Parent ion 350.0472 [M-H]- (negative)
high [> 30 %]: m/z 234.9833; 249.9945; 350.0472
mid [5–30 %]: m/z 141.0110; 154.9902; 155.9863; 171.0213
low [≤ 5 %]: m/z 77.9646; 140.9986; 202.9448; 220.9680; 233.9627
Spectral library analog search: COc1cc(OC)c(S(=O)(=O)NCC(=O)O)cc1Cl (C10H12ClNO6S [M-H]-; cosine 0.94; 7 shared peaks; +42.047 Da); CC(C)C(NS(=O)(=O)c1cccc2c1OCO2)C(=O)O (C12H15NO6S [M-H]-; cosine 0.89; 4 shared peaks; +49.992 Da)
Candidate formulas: C13H18ClNO6S (+0.4 ppm), C14H13F4NO3S (-2.1 ppm), C10H17Cl2F2N3O4 (-5.5 ppm); 120 CHNOPSFCl formulas within 10 ppm
Deduce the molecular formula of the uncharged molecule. C13H18ClNO6S
What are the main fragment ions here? 249.9945 C8H9ClNO4S-, 234.9833 C8H8ClO4S-, 171.0213 C8H8ClO2-, 154.9902 C7H4ClO2-, 141.0110 C7H6ClO-
Precursor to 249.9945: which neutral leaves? C5H8O2
How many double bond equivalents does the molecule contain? 5
Proposed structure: COc1cc(OC)c(S(=O)(=O)NC(C(=O)O)C(C)C)cc1Cl
Instrument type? Bruker timsTOF Pro 2
CE: 20/40/60 eV combined
Collision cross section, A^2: 185.0
